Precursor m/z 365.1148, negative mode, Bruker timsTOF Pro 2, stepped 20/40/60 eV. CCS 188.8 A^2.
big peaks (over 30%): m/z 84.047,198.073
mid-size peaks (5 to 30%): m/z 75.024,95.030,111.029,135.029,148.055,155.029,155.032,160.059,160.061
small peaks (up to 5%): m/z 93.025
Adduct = [M-H]-
Formula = C18H20F2N2O2S
Precursor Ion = C18H19F2N2O2S-
Smiles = C1C(c2ccc(F)cc2F)OCCN1C(=O)NCc1ccc(CC)s1
